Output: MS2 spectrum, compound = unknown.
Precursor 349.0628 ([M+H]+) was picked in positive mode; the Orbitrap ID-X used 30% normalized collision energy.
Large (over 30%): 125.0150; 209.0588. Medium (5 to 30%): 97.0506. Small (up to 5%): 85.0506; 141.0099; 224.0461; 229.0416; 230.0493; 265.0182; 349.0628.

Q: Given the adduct [M+H]+, what is the neutral mass? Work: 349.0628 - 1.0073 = 348.0555 Da.
Candidate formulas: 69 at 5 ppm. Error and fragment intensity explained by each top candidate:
C12H9FN8O2S +0.6 ppm, 100%
C13H13N6O2PS -0.9 ppm, 100%
C11H11ClF2N6O3 +1.7 ppm, 100%
C16H14Cl2N4O +3.0 ppm, 100%
Tie-break: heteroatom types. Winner C16H14Cl2N4O (+3.0 ppm, RDBE 11); runner-up C12H9FN8O2S needs more element kinds.
Interpreting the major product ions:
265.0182 C14H11Cl2O+, loss of C2H4N4
224.0461 C9H9ClN4O+, loss of C7H6Cl
209.0588 C9H10ClN4+, loss of C7H5ClO
141.0099 C7H6ClO+, loss of C9H9ClN4
125.0150 C7H6Cl+, loss of C9H9ClN4O; chlorobenzyl
97.0506 C3H5N4+, loss of C13H10Cl2O
Annotated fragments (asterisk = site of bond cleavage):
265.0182 *Cc1cc(Cl)ccc1OCc1ccccc1Cl
224.0461 *Oc1ccc(Cl)cc1CNc1ncn[nH]1
209.0588 *c1ccc(Cl)cc1CNc1ncn[nH]1
141.0099 *OCc1ccccc1Cl
Annotation: O(Cc1ccccc1Cl)c1ccc(Cl)cc1CNc1ncn[nH]1, C16H14Cl2N4O
